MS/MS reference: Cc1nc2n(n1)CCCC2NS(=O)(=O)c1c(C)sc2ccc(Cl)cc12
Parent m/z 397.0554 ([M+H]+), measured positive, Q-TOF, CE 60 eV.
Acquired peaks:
Large: 134.0189 / 136.0878 [C7H10N3+] / 180.9884 / 196.9829 | Medium: 125.0161 / 133.0115 [C8H5S+] / 137.0158 / 142.9723 / 145.0110 [C9H5S+] / 146.0192 [C9H6S+] / 168.9880 [C8H6ClS+] | Small: 68.0504 [C4H6N+] / 69.0457 / 102.0469 / 149.0158 / 151.0980 [C7H11N4+] / 154.9720
Ion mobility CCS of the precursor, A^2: 187.1
